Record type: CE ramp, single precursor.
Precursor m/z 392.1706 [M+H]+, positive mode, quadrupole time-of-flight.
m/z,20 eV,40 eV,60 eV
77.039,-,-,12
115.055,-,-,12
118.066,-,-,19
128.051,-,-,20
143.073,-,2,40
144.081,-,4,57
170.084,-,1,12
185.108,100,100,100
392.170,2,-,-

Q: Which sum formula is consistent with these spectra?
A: C19H20F3N5O
Q: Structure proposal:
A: Cc1nn(-c2ccccc2)c(C)c1CN(C)C(=O)Cn1ccc(C(F)(F)F)n1
